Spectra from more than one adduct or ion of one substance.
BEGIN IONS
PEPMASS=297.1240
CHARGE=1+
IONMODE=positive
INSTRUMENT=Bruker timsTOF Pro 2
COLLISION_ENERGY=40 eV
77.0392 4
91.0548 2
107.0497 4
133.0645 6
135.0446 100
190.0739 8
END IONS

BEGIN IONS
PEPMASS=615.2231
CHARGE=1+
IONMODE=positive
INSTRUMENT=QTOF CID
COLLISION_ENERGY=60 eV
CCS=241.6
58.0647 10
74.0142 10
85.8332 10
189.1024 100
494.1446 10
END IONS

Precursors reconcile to 296.1167 from 297.1240 as [M+H]+, 296.1169 from 615.2231 as [2M+Na]+.
What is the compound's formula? C17H16N2O3
What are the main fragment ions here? from the [2M+Na]+ precursor, 74.0142 C6H2+
Inferred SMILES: COc1ccc(-c2nnc(COc3cccc(C)c3)o2)cc1
